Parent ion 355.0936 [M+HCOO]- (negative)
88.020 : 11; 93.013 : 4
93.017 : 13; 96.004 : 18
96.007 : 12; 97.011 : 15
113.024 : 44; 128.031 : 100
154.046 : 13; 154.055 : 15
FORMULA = C15H16F2N2OS
FRAGMENTS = 128.031 C6H4F2N-; 97.011 C5H5S-; 96.004 C5H4S-
NAME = 2-[(3,4-difluorophenyl)amino]-N-[2-(thiophen-2-yl)ethyl]propanamide
SMILES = CC(Nc1ccc(F)c(F)c1)C(=O)NCCc1cccs1
INSTRUMENT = Bruker timsTOF Pro 2
COLLISION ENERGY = 60 eV
CCS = 175.5
